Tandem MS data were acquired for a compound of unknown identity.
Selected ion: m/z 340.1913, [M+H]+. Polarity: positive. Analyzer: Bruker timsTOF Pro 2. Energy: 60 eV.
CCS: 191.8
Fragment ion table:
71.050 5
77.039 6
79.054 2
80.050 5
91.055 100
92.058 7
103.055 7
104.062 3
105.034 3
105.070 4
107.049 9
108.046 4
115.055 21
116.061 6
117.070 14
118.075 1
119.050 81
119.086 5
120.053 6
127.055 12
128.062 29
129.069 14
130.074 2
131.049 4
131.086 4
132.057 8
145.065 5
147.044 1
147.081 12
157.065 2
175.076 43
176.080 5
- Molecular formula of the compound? C21H25NO3
- Name: N-(5-tert-butyl-2-hydroxyphenyl)-3-(oxolan-3-yl)benzamide
- Give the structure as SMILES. CC(C)(C)c1ccc(O)c(NC(=O)c2cccc(C3CCOC3)c2)c1
